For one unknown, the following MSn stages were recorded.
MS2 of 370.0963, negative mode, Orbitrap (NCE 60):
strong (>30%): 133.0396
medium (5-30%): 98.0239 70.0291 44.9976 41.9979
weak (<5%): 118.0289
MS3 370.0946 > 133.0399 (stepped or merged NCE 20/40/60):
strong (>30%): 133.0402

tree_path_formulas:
C19H17ClN3O3- -(C12H12ClNO2)-> C7H5N2O-
ADDUCT	[M-H]-
FORMULA	C19H18ClN3O3
SMILES	O=C(CCC(=O)Nc1noc2ccccc12)NCCc1ccc(Cl)cc1
NAME	N-(1,2-BENZOXAZOL-3-YL)-N'-[2-(4-CHLOROPHENYL)ETHYL]BUTANEDIAMIDE
